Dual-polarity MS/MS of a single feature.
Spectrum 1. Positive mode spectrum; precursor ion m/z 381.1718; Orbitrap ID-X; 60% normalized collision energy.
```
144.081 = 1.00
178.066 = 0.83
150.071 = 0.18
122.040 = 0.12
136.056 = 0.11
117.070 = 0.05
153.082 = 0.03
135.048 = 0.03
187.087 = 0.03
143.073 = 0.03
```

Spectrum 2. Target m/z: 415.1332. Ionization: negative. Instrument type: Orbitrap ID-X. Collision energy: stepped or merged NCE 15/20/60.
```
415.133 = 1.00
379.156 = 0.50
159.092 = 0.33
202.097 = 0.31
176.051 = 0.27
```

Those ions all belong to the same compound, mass 380.1645 from 381.1718 as [M+H]+; 380.1638 from 415.1332 as [M+Cl]-.
State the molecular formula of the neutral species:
C21H21FN4O2
Major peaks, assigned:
from the [M+H]+ precursor, 178.066 C10H9FNO+; 150.071 C9H9FN+; 144.081 C10H10N+; 136.056 C8H7FN+; 122.040 C7H5FN+
Proposed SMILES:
c1cc(N2CC(NC(=O)NCCc3c[nH]c4ccccc34)CC2=O)ccc1F
